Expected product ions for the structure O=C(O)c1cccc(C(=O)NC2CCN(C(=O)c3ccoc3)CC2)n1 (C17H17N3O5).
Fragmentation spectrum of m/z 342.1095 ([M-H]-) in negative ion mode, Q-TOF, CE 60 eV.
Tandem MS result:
# S, 30-100%
78.0344 109.0484
# M, 5-30%
120.0459 265.1032
CCS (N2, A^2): 201.9
